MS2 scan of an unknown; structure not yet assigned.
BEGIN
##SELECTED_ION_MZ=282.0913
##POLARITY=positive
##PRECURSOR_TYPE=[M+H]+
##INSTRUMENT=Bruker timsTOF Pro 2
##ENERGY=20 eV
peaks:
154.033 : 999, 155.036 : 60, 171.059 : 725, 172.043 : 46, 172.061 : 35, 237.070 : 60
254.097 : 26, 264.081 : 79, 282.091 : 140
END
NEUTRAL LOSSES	H2O (water) to 264.081, CH3NO (formamide (or NH3 + CO)) to 237.070
FORMULA	C12H15N3O3S
SMILES	N(C(=O)c1csc(C(C)C)n1)C1CCC(=O)NC1=O
